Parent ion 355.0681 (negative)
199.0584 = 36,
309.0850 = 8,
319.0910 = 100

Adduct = [M+Cl]-
Neutral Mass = 320.0983
Candidate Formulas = C11H18ClFN6S (+0.2 ppm), C8H21FN4O4S2 (-0.4 ppm), C19H16N2OS (+1.1 ppm), C11H12N8O4 (+1.7 ppm); 35 CHNOPSFCl formulas within 5 ppm
Formula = C19H16N2OS
Fragments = 319.0910 C19H15N2OS-; 199.0584 C13H11S-
Groups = amide; thioether; benzene ring; pyridine
Smiles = O=C(Nc1ccncc1)C(Sc1ccccc1)c1ccccc1
Instrument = Orbitrap ID-X
Collision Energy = 15% (normalized)
